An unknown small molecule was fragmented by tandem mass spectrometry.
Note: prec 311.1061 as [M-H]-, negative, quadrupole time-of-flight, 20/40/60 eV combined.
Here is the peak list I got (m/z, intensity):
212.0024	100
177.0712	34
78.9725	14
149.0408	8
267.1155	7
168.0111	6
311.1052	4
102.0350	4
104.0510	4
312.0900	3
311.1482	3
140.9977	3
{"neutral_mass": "312.1144", "precursor_ion": "C14H19N2O4S-", "formula": "C14H20N2O4S", "groups": "carboxylic acid, sulfonamide, benzene ring", "smiles": "CCN(CC1CC1)S(=O)(=O)NCc1cccc(C(=O)O)c1", "name": "3-({[(cyclopropylmethyl)(ethyl)sulfamoyl]amino}methyl)benzoic acid"}
